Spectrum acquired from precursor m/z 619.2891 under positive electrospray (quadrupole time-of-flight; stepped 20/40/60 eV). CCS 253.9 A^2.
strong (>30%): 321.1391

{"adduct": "[2M+Na]+", "neutral_mass": "298.1493", "formula": "C15H20F2N2O2"}
